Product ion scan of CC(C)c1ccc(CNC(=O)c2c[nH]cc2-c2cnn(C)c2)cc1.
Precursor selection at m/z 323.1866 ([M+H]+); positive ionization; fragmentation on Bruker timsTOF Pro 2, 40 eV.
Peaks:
91.0547: 17 "C7H7+"; 93.0702: 4 "C7H9+"; 105.0703: 74 "C8H9+"; 117.0702: 7 "C9H9+"; 118.0780: 11 "C9H10+"; 131.0859: 8 "C10H11+"; 133.0401: 12; 133.1018: 100 "C10H13+"; 146.0719: 3 "C8H8N3+"; 148.0873: 4 "C8H10N3+"; 159.0432: 11 "C8H5N3O+"; 174.0667: 48 "C9H8N3O+"
